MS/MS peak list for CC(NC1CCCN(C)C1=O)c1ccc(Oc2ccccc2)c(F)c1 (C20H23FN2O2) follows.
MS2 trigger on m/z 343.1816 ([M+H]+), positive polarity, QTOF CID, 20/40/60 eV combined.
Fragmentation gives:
215.0873,1000 = C14H12FO+|129.1027,236 = C6H13N2O+|122.0530,140 = C8H7F+|84.0808,83 = C5H10N+|77.0386,80 = C6H5+|93.0338,57 = C6H5O+|109.0453,56 = C7H6F+|159.0603,55 = C11H8F+|187.0920,41 = C13H12F+|121.0454,33 = C8H6F+|91.0549,30|65.0387,29 = C5H5+|167.0859,28 = C13H11+|96.0371,25 = C6H5F+|197.0757,23 = C14H10F+|177.0700,22 = C14H9+
